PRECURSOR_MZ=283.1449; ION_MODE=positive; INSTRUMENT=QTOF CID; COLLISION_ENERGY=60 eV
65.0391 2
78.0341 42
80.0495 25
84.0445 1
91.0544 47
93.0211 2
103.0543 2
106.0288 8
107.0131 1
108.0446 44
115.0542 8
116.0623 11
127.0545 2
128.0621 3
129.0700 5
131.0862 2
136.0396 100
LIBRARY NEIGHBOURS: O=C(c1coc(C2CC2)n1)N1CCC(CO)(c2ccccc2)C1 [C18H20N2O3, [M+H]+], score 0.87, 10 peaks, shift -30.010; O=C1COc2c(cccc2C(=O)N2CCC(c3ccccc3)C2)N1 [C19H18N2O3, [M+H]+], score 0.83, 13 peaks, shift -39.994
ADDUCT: [M+H]+
CANDIDATE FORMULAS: C9H20ClFN6O (+1.8 ppm), C17H18N2O2 (+2.8 ppm), C7H19FN8OS (-3.7 ppm), C16H23ClO2 (-3.7 ppm), C12H19ClN6 (+5.9 ppm); 22 CHNOPSFCl formulas within 10 ppm
FORMULA: C17H18N2O2
DIAGNOSTIC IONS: 91.0544 = benzyl/tropylium
SMILES: Cn1cccc(C(=O)NCC2CC2c2ccccc2)c1=O
NAME: 1-methyl-2-oxo-N-{[(1S,2S)-2-phenylcyclopropyl]methyl}-1,2-dihydropyridine-3-carboxamide
